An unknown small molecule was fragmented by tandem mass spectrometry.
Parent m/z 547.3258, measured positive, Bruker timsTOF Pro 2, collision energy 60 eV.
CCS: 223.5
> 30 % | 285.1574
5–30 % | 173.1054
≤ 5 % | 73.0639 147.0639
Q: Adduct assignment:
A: [2M+Na]+
Q: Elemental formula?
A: C15H22N2O2
Q: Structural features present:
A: amide; pyridine
Q: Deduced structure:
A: CC(C)N(Cc1ccccn1)C(=O)CC1CCCO1
